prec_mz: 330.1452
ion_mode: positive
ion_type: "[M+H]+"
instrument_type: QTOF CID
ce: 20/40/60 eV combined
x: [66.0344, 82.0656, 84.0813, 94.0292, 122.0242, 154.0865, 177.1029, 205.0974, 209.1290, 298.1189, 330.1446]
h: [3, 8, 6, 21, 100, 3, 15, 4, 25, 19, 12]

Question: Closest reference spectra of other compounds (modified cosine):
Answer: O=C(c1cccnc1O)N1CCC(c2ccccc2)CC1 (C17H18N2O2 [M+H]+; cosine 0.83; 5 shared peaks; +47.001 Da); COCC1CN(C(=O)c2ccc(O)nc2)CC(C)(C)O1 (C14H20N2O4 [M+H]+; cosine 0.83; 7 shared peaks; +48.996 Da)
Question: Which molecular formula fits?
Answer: C17H19N3O4
Question: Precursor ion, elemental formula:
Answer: C17H20N3O4+
Question: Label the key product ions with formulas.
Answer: 209.1290 C11H17N2O2+, 122.0242 C6H4NO2+, 94.0292 C5H4NO+
Question: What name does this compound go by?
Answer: methyl 1-[1-(6-hydroxypyridine-3-carbonyl)piperidin-4-yl]-1H-pyrrole-2-carboxylate
Question: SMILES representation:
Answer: COC(=O)c1cccn1C1CCN(C(=O)c2ccc(O)nc2)CC1
